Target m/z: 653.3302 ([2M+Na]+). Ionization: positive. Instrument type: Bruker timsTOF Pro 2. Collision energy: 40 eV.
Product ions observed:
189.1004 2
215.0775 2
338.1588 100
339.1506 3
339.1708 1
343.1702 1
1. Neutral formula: C16H21N5O2
2. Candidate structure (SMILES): c1(C)cc(NC(=O)C2CCOC2c2nccn2CC)nnc1C
3. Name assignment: (2R,3R)-N-(5,6-dimethylpyridazin-3-yl)-2-(1-ethyl-1H-imidazol-2-yl)oxolane-3-carboxamide
